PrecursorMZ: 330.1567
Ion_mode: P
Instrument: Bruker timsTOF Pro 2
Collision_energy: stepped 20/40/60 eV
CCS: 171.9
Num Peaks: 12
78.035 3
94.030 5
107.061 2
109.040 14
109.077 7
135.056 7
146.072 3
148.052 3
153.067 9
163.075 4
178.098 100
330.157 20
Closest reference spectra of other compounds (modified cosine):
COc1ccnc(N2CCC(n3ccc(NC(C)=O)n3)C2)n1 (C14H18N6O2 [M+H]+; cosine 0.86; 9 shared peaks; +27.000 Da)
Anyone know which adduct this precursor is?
[M+H]+
Anyone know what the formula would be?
C16H19N5O3
Fragment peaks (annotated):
178.098 C9H12N3O+, 153.067 C7H9N2O2+, 146.072 C8H8N3+, 135.056 C7H7N2O+, 109.077 C6H9N2+, 109.040 C5H5N2O+, 94.030 C5H4NO+
Neutral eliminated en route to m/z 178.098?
C7H8N2O2
What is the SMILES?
CNC(=O)c1cc(OC2CCN(c3nccc(OC)n3)C2)ccn1
